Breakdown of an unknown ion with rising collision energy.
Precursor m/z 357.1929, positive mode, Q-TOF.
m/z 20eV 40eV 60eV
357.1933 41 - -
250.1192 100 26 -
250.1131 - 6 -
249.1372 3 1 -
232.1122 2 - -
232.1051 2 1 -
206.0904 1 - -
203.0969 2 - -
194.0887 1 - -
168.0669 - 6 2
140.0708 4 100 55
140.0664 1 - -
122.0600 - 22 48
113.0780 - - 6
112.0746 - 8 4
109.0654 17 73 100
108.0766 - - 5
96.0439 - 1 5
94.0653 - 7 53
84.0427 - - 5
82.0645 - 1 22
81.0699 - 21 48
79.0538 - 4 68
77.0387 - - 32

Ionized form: [M+H]+. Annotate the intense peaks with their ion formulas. 122.0600 C7H8NO+; 109.0654 C7H9O+; 94.0653 C6H8N+; 82.0645 C5H8N+; 81.0699 C6H9+; 79.0538 C6H7+; 77.0387 C6H5+. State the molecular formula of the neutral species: C19H24N4O3. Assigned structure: C1(=O)CC(c2nc(C3CC3)no2)CN1C1CN(C(=O)C2=C(C)CCC2)C1. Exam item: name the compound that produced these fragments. 4-(3-cyclopropyl-1,2,4-oxadiazol-5-yl)-1-[1-(2-methylcyclopent-1-ene-1-carbonyl)azetidin-3-yl]pyrrolidin-2-one.
